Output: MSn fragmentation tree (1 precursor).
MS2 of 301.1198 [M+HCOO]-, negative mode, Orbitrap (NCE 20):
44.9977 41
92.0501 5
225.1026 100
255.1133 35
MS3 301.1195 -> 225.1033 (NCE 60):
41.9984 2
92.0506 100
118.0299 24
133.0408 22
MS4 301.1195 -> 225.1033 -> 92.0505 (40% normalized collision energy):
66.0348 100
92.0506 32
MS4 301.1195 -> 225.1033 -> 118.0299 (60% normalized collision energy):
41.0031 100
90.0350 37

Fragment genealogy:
C16H17N2O4- -(C2H4O3)-> C14H13N2O- -(C8H7NO)-> C6H6N-
C16H17N2O4- -(C2H4O3)-> C14H13N2O- -(C7H9N)-> C7H4NO-
Formula	C15H16N2O2
Smiles	O=C(Cc1cccnc1)NC(CO)c1ccccc1
